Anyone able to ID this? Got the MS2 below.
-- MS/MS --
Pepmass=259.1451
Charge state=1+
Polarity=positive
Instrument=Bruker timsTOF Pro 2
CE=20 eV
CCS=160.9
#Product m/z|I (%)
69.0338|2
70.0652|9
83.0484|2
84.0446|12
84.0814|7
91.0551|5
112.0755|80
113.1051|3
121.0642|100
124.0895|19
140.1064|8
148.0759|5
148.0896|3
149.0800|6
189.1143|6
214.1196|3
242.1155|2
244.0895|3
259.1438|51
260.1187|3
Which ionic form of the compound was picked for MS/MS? [M+H-H2O]+. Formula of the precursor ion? C15H19N2O2+. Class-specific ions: 91.0551 = benzyl/tropylium. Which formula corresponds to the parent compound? C15H20N2O3. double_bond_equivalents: 7. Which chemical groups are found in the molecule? amide; lactam; methoxy; benzene ring. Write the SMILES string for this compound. COc1ccccc1CC(=O)NC1CCCCNC1=O.
